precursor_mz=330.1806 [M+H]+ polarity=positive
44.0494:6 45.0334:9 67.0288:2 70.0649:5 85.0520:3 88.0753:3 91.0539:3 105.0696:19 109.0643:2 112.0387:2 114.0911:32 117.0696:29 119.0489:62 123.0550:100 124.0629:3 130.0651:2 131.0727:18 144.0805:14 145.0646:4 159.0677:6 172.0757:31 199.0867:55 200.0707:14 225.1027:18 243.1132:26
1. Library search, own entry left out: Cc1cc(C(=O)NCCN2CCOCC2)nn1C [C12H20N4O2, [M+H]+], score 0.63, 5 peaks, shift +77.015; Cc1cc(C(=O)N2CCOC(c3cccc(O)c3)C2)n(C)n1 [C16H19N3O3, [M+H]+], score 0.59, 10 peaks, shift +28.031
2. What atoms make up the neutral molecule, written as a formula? C18H23N3O3
3. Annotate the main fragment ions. 243.1132 C14H15N2O2+, 199.0867 C12H11N2O+, 172.0757 C11H10NO+, 123.0550 C6H7N2O+, 114.0911 C6H12NO+
4. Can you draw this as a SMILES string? Cc1ccc(-c2cc(CC(=O)NCCN3CCOCC3)no2)cc1
5. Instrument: Orbitrap ID-X
6. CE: NCE 60%
